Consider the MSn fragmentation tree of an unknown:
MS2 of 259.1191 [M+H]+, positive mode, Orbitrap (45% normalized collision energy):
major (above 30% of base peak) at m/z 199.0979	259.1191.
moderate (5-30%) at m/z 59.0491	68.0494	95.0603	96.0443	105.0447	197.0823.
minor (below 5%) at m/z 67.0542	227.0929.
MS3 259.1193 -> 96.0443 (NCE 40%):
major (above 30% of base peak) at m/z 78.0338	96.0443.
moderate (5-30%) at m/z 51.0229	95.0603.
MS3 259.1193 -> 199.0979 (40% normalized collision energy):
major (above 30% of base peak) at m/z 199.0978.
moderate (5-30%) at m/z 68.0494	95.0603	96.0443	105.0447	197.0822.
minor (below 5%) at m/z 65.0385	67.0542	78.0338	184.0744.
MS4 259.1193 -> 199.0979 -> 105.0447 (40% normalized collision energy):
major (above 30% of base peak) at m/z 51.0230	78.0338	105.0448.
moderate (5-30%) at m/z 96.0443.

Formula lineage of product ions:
C13H15N4O2+ -(C2H4O2)-> C11H11N4+ -(C5H6N2)-> C6H5N2+
Formula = C13H14N4O2
Smiles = COC(=O)C1CCn2c(nnc2-c2cccnc2)C1
